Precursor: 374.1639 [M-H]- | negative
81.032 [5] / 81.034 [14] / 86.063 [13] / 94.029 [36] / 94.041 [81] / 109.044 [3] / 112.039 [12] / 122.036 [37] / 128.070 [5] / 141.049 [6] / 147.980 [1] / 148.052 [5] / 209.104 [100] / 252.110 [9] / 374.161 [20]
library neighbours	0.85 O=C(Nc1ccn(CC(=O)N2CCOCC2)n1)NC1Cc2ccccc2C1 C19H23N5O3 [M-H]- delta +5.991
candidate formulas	C18H22FN5O3 (+1.4 ppm), C16H27FN3O4P (-3.1 ppm), C19H31Cl2NO2 (-5.4 ppm); 71 CHNOPSFCl formulas within 10 ppm
formula	C18H22FN5O3
fragments	252.110 C10H14N5O3-; 209.104 C9H13N4O2-; 122.036 C5H4N3O-; 112.039 C5H6NO2-; 94.041 C4H4N3-; 94.029 C5H4NO-; 86.063 C4H8NO-; 81.034 C5H5O-
smiles	O=C(NCCc1cccc(F)c1)Nc1ccn(CC(=O)N2CCOCC2)n1
instrument	Bruker timsTOF Pro 2
collision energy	stepped 20/40/60 eV
ccs	194.0
